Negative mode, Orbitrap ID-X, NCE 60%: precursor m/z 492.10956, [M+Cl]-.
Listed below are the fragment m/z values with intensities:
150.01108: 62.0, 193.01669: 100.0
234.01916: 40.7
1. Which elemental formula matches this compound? C23H24ClN3O5
2. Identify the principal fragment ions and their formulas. 193.01669 C9H6ClN2O-; 150.01108 C8H5ClN-
3. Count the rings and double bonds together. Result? 13
4. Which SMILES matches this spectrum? O=C(NC(Cc1ccccc1)C(O)C(=O)N1CC(O)C(O)C1)c1cc2cc(Cl)ccc2[nH]1
5. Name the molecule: Ingliforib
